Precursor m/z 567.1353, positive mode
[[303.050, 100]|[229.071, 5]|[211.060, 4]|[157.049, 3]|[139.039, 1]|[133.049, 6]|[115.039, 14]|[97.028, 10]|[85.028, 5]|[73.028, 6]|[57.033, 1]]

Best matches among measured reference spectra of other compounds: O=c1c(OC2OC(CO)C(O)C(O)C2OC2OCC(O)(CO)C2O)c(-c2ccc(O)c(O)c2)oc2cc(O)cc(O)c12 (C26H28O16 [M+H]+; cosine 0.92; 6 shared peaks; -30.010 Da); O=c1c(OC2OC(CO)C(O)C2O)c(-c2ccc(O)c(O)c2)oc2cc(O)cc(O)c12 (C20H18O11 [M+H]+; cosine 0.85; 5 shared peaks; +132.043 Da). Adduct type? [M+H]+. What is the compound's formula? C25H26O15. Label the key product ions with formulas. 303.050 C15H11O7+; 229.071 C10H13O6+; 211.060 C10H11O5+; 133.049 C5H9O4+; 115.039 C5H7O3+; 97.028 C5H5O2+; 85.028 C4H5O2+; 73.028 C3H5O2+. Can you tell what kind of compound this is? Flavonoid glycosides. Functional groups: phenol; alcohol; glycoside; benzene ring. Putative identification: Quercetin 3-xylosyl-(1->2)-alpha-L-arabinofuranoside. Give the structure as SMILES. O=c1c(OC2OC(CO)C(O)C2OC2OCC(O)C(O)C2O)c(-c2ccc(O)c(O)c2)oc2cc(O)cc(O)c12. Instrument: Orbitrap ID-X. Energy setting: NCE 20%.
